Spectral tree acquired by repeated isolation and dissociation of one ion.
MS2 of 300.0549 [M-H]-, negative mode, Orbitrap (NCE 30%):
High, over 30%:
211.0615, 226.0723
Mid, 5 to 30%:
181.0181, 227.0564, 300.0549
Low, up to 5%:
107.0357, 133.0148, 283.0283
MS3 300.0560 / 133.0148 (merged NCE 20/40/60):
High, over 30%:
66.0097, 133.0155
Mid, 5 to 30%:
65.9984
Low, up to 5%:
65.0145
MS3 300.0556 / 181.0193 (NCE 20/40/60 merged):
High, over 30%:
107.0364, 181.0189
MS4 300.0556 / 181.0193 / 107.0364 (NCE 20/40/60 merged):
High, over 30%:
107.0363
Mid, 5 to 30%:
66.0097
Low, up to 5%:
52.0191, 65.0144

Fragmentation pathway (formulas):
C13H10N5O2S-, minus C8H9NOS gives C5HN4O-
C13H10N5O2S-, minus C7H5NO gives C6H5N4OS-, minus C2H2OS gives C4H3N4-
Formula: C13H11N5O2S
Smiles: C(N)(=O)CSc1nc2[nH]ncc2c(=O)n1-c1ccccc1
